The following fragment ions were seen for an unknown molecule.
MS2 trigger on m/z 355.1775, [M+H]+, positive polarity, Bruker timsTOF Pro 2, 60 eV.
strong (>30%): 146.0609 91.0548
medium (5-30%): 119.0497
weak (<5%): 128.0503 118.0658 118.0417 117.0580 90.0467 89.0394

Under [M+H]+, neutral M equals 355.1775 - 1.0073 = 354.1702 Da.
Of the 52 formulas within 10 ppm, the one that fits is C19H22N4O3 (+2.9 ppm, RDBE 11).
Peak-by-peak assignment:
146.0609 C9H8NO+, loss of C10H15N3O2
128.0503 C9H6N+, loss of C10H17N3O3
119.0497 C8H7O+, loss of C11H16N4O2
118.0658 C8H8N+, loss of C11H15N3O3
91.0548 C7H7+, loss of C12H16N4O3; benzyl/tropylium
Fragment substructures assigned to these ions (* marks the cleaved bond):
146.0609 *CN1Cc2ccccc2C1=O
119.0497 *Cc1ccccc1C(*)=O
91.0548 *Cc1ccccc1*
Top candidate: N-[(1S,2R)-2-[(1-methyl-1H-pyrazol-4-yl)oxy]cyclopentyl]-2-(1-oxo-2,3-dihydro-1H-isoindol-2-yl)acetamide, C19H22N4O3, SMILES Cn1cc(OC2CCCC2NC(=O)CN2Cc3ccccc3C2=O)cn1
